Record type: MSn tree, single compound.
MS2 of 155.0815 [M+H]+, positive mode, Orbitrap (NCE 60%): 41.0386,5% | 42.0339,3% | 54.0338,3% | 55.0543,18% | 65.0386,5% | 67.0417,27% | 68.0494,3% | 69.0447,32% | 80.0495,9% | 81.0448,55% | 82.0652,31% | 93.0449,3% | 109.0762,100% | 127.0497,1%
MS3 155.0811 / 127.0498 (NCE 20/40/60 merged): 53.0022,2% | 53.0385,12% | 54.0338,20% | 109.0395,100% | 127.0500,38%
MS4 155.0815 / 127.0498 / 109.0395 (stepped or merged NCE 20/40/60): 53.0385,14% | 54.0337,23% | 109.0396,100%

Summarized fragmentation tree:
C7H11N2O2+, minus C2H4 gives C5H7N2O2+, minus H2O gives C5H5N2O+
Formula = C7H10N2O2
Smiles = CC(C)(C(=O)O)c1cnc[nH]1
